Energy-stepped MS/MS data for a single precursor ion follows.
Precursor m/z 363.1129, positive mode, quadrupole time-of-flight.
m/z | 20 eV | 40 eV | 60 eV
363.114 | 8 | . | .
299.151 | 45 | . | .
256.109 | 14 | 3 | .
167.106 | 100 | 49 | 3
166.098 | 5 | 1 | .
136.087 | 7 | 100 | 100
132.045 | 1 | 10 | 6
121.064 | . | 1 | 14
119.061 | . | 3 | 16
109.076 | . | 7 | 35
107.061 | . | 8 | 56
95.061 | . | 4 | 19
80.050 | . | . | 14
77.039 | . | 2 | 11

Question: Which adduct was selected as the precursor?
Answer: [M+H]+
Question: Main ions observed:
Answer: 136.087 C7H10N3+, 132.045 C8H6NO+, 119.061 C7H7N2+, 109.076 C6H9N2+, 107.061 C6H7N2+, 95.061 C5H7N2+, 80.050 C5H6N+, 77.039 C6H5+
Question: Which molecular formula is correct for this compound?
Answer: C16H18N4O4S
Question: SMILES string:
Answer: O=S(=O)(Cc1noc2ccccc12)N1CCOC(c2cnn(C)c2)C1
Question: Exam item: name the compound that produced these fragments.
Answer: 3-({[2-(1-methyl-1H-pyrazol-4-yl)morpholin-4-yl]sulfonyl}methyl)-1,2-benzoxazole
